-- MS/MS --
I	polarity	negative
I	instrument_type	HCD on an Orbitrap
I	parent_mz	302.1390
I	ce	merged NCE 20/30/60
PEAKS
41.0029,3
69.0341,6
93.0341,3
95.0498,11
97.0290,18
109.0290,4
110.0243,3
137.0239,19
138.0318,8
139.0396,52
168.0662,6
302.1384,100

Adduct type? [M-H]-
Possible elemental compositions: C12H21F4NO3 (+1.7 ppm), C17H21NO4 (-2.6 ppm), C9H23ClFN5O3 (-3.5 ppm), C10H21N7O2S (-4.8 ppm); 12 CHNOPSFCl formulas within 5 ppm
Which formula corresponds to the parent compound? C17H21NO4
Composition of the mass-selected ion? C17H20NO4-
For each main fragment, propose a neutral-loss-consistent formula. 139.0396 C7H7O3-, 137.0239 C7H5O3-, 95.0498 C6H7O-
Structure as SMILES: CC(Cc1ccc(O)cc1)NCC(O)c1cc(O)cc(O)c1
Compound: fenoterol
